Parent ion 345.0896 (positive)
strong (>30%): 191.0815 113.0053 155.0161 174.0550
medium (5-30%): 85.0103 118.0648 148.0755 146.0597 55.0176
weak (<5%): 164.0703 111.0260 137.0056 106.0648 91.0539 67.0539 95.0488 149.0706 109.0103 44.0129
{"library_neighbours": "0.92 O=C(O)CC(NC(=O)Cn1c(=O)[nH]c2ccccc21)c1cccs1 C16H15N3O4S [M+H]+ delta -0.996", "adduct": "[M+H]+", "neutral_mass": "344.0831", "formula": "C17H16N2O4S", "groups": "carboxylic acid, amide, lactam, benzene ring, thiophene", "smiles": "O=C(O)CC(NC(=O)c1ccc2c(c1)CCC(=O)N2)c1cccs1", "instrument": "Orbitrap ID-X", "collision_energy": "NCE 15/20/60 merged"}
